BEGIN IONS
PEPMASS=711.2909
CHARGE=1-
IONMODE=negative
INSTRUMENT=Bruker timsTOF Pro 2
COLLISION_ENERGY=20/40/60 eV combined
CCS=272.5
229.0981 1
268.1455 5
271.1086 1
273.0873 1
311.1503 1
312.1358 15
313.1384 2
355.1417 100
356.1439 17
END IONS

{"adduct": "[2M-H]-", "formula": "C18H20N4O4", "fragments": "355.1417 C18H19N4O4-", "smiles": "Cc1cc(C(=O)Nc2ccc(C(=O)N3CCC(C(=O)O)CC3)cc2)n[nH]1", "name": "1-[4-(5-methyl-1H-pyrazole-3-amido)benzoyl]piperidine-4-carboxylic acid"}
